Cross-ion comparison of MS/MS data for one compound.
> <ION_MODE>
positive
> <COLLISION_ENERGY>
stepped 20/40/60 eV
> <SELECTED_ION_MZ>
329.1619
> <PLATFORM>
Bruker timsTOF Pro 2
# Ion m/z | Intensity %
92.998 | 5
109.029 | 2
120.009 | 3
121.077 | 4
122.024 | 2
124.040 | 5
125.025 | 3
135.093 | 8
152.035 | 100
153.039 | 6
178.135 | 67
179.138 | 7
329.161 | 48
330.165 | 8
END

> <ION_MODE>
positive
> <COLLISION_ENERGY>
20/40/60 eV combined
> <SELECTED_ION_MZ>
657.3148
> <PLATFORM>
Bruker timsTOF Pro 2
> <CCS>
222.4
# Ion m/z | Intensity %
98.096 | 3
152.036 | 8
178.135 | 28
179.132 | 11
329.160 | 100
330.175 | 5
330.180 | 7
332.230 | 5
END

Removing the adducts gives 328.1546 from 329.1619 as [M+H]+; 328.1538 from 657.3148 as [2M+H]+.
formula: C17H20N4O3
fragments: from the [2M+H]+ precursor, 329.160 C17H21N4O3+, 178.135 C10H16N3+, 152.036 C7H6NO3+
smiles: COc1cc(=O)[nH]cc1C(=O)N1CCN(c2cnccc2C)CC1
